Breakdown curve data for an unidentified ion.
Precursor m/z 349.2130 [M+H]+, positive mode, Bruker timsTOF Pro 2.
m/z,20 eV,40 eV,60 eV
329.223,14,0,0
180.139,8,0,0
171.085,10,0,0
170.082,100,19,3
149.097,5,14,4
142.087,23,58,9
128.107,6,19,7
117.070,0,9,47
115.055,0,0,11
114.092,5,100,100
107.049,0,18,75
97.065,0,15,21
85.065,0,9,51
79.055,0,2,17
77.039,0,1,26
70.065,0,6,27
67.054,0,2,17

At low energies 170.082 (C8H12NO3+) dominates the spectrum; 114.092 (C6H12NO+) does so at high energies.
1. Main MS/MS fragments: 170.082 C8H12NO3+; 149.097 C10H13O+; 142.087 C7H12NO2+; 128.107 C7H14NO+; 117.070 C9H9+; 115.055 C9H7+; 114.092 C6H12NO+; 107.049 C7H7O+
2. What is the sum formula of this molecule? C19H28N2O4
3. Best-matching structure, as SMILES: CC(C)Oc1cccc(CN(C)C(=O)CN2CCCCC(O)C2=O)c1
4. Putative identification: 2-(3-hydroxy-2-oxoazepan-1-yl)-N-methyl-N-{[3-(propan-2-yloxy)phenyl]methyl}acetamide
